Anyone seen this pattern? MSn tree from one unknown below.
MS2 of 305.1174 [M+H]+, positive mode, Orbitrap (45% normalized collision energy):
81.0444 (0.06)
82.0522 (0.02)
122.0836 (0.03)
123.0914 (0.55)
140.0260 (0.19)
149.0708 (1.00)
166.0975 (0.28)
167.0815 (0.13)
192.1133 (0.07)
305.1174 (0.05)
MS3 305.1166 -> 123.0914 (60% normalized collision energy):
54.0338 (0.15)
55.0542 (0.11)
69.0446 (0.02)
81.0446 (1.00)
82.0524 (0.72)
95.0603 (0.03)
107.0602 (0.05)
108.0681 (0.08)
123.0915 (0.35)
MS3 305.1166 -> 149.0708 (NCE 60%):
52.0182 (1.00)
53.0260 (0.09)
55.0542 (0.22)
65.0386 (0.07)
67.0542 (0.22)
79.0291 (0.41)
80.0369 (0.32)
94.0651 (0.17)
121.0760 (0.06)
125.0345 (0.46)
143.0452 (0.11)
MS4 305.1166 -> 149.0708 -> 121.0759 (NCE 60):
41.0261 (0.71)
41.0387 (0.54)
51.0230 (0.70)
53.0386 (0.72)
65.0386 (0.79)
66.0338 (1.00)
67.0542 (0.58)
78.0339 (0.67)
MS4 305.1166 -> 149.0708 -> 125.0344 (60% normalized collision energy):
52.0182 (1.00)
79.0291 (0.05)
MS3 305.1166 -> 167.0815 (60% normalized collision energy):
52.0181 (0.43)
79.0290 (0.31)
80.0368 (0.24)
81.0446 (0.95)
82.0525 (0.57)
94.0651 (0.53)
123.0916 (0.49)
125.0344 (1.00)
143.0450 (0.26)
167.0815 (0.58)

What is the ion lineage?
C15H18ClN4O+ -(C8H7ClN2O)-> C7H11N2+
C15H18ClN4O+ -(C7H9ClN2)-> C8H9N2O+ -(CO)-> C7H9N2+
- What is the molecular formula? C15H17ClN4O
- Best-matching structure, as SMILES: CC(NC(=O)c1cnc2n1CCCC2)c1ccc(Cl)cn1
